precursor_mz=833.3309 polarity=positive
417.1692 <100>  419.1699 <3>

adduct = [2M+H]+
formula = C21H25ClN4O3
instrument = Bruker timsTOF Pro 2
collision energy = 20 eV
ccs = 278.5
